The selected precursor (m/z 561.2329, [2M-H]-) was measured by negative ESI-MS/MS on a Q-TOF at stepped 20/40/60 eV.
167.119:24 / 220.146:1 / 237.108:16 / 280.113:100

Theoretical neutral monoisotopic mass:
281.1198
Which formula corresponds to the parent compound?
C13H19N3O2S
What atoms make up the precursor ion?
C26H37N6O4S2-
Assigned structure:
O=C(NCc1csc(=O)[nH]1)C1CCN(C2CC2)CC1
Assigned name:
1-cyclopropyl-N-[(2-oxo-2,3-dihydro-1,3-thiazol-4-yl)methyl]piperidine-4-carboxamide
